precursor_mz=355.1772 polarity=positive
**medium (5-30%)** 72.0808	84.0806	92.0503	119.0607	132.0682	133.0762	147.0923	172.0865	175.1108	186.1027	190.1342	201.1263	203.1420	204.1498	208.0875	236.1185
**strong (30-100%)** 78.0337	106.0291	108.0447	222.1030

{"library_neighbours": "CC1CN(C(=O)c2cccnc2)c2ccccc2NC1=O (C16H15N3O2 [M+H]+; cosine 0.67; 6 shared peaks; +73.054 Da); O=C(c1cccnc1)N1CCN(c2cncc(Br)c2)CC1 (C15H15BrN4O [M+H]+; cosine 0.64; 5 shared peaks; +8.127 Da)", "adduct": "[M+H]+", "neutral_mass": "354.1692", "candidate_formulas": "C19H22N4O3 (+2.1 ppm), C15H26F3N2O2P (+4.3 ppm), C14H23ClN8O (+4.5 ppm), C13H23N8O2P (+5.0 ppm), C19H25ClF2N2 (+7.0 ppm); 51 CHNOPSFCl formulas within 10 ppm", "formula": "C19H22N4O3", "fragments": "222.1030 C14H12N3+; 208.0875 C13H10N3+; 108.0447 C6H6NO+; 106.0291 C6H4NO+; 78.0337 C5H4N+", "smiles": "CCN1CCN(c2ccccc2NC(=O)c2ccc(C(=O)O)nc2)CC1", "instrument": "Bruker timsTOF Pro 2", "collision_energy": "40 eV", "ccs": "188.8"}
